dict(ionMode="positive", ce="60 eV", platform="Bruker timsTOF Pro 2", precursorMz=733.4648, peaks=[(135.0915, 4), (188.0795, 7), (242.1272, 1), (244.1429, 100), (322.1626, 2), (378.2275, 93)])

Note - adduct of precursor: [2M+Na]+
Best-fit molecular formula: C20H29N5O
SMILES: CN(C(=O)c1cc(C2CC2)n(C(C)(C)C)n1)C1CCCc2c1cnn2C
Can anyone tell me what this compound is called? 1-tert-butyl-5-cyclopropyl-N-methyl-N-(1-methyl-4,5,6,7-tetrahydro-1H-indazol-4-yl)-1H-pyrazole-3-carboxamide
